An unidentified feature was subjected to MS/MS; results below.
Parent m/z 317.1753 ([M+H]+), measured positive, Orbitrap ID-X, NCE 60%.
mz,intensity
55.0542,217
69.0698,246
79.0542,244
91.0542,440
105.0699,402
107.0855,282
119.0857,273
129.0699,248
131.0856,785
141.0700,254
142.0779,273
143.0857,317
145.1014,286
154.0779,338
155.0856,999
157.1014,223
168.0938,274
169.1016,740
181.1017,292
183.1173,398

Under [M+H]+, neutral M equals 317.1753 - 1.0073 = 316.1680 Da.
formula_candidates=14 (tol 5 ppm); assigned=C19H24O4; error=+1.8 ppm; rdbe=8
Major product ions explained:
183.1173 C14H15+, loss of C5H10O4
169.1016 C13H13+, loss of C6H12O4
155.0856 C12H11+, loss of C7H14O4
154.0779 C12H10+, loss of C7H15O4
131.0856 C10H11+, loss of C9H14O4
105.0699 C8H9+, loss of C11H16O4
91.0542 C7H7+, loss of C12H18O4
Fragment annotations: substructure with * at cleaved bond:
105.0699 *C1=C(*)C(C)(C)CCC1
Structure: C=CC1(C)C=C2C(=O)OC(=O)C3=C(CCCC3(C)C)C2(O)CC1 (C19H24O4).
State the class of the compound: Organic acids and derivatives > Carboxylic acids and derivatives > Dicarboxylic acids and derivatives
